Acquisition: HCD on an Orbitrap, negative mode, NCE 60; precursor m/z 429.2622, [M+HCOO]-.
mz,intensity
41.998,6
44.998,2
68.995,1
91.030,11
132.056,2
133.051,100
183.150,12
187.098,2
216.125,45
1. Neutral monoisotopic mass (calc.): 384.2638
2. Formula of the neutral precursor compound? C21H32N6O
3. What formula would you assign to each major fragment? 216.125 C11H14N5-, 183.150 C10H19N2O-, 133.051 C6H5N4-, 41.998 CNO-
4. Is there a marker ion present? 41.998 = cyanate
5. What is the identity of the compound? N-[2-cyclopropyl-2-({pyrrolo[2,1-f][1,2,4]triazin-4-yl}amino)ethyl]-1-(2-methylpropyl)piperidine-3-carboxamide
6. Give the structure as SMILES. C(CNC(=O)C1CCCN(CC(C)C)C1)(Nc1ncnn2cccc12)C1CC1
